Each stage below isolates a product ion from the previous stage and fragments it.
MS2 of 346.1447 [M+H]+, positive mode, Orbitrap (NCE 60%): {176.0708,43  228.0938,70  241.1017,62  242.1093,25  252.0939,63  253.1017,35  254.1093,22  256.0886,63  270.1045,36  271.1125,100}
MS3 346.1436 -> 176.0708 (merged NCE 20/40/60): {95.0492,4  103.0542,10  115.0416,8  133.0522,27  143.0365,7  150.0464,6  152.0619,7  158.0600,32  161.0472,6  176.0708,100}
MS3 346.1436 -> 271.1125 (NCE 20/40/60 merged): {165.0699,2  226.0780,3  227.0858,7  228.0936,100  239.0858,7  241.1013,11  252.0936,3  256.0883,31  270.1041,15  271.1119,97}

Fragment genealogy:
C22H20NO3+ -(C12H10O)-> C10H10NO2+
C22H20NO3+ -(C2H5NO2)-> C20H15O+
1. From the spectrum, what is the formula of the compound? C22H19NO3
2. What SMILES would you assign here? c1(OC)ccc(C=CC(=O)NO)c(-c2ccc(-c3ccccc3)cc2)c1
3. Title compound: HDAC8-IN-1
